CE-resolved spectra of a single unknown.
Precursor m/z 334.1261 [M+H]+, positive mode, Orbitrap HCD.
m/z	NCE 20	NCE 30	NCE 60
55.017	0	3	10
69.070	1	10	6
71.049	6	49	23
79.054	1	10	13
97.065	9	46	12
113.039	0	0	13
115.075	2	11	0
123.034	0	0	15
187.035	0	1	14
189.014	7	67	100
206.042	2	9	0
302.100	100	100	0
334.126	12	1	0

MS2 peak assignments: 302.100 C14H15F3NO3+; 115.075 C6H11O2+; 97.065 C6H9O+; 71.049 C4H7O+; 55.017 C3H3O+. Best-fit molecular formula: C15H18F3NO4. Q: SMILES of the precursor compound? COCC(NC(=O)c1ccc(OC(F)(F)F)cc1)C1CCCO1.
